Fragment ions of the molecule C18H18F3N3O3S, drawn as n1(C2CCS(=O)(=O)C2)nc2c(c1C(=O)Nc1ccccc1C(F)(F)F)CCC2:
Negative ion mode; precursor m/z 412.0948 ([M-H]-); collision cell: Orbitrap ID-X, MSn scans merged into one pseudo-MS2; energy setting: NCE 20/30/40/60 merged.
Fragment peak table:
m/z 294.0852 / 100, 107.0612 / 23 = C6H7N2-, 412.0942 / 21 = C18H17F3N3O3S-, 41.9983 / 15 = CNO-, 160.0377 / 12 = C7H5F3N-, 52.0191 / 11, 105.0457 / 7 = C6H5N2-, 274.0794 / 4 = C14H10F2N3O-, 186.0168 / 2 = C8H3F3NO-, 234.0668 / 2.
